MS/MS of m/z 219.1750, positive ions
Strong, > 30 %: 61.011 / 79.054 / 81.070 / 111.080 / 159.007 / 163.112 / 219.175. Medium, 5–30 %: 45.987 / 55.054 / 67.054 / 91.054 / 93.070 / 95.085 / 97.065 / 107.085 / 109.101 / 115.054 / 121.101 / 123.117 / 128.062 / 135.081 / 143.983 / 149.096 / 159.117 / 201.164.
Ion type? [M+H]+. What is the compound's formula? C15H22O. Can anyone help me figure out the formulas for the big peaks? 163.112 C11H15O+; 111.080 C7H11O+; 81.070 C6H9+. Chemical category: Lipids and lipid-like molecules > Prenol lipids > Sesquiterpenoids. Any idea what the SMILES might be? C=C(C)C1CCC2=CC(=O)CC(C)C2(C)C1. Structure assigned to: Nootkatone. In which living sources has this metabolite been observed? Cyperus rotundus, Citrus maxima, Alpinia oxyphylla and others. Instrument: Orbitrap ID-X, MSn scans merged into one pseudo-MS2. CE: merged NCE 20/30/40/60.
